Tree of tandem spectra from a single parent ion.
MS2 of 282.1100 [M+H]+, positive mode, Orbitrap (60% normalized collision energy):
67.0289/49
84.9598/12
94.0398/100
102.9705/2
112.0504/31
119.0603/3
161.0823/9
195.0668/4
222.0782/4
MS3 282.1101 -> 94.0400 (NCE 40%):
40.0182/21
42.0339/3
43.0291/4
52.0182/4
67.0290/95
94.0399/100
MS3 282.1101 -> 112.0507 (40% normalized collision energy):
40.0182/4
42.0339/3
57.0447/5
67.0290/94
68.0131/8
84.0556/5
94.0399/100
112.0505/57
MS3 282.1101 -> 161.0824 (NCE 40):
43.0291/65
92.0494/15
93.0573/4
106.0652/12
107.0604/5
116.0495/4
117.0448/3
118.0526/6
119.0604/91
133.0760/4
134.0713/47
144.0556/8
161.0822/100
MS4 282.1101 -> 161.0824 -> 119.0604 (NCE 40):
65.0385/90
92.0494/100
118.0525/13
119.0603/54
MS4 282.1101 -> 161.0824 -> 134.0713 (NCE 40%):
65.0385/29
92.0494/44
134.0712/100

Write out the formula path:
C13H12N7O+ -(C9H8N4O)-> C4H4N3+
C13H12N7O+ -(C5H3N3O)-> C8H9N4+ -(CH2N2)-> C7H7N2+
C13H12N7O+ -(C5H3N3O)-> C8H9N4+ -(CHN)-> C7H8N3+
Formula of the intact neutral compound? C13H11N7O. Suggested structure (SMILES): Nc1nccnc1C(=O)Nc1ccccc1-c1ncn[nH]1.
